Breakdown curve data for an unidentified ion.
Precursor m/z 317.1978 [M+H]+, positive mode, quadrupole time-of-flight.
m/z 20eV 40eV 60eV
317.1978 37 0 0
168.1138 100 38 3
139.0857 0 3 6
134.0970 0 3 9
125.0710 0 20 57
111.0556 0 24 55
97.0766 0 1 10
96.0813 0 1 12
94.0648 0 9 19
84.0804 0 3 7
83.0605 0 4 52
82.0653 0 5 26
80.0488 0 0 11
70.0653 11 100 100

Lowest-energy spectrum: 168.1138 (C8H14N3O+) on top. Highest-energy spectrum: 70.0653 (C4H8N+) on top.
What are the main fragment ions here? 168.1138 C8H14N3O+, 125.0710 C6H9N2O+, 111.0556 C5H7N2O+, 96.0813 C6H10N+, 94.0648 C6H8N+, 83.0605 C4H7N2+, 82.0653 C5H8N+, 80.0488 C5H6N+
Formula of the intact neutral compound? C17H24N4O2
State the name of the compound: 2-[(3aR,7aS)-1-methyl-2-oxo-octahydro-1H-imidazo[4,5-c]pyridin-5-yl]-N-(3-ethylphenyl)acetamide
Which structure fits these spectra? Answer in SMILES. CCc1cccc(NC(=O)CN2CCC3C(C2)NC(=O)N3C)c1
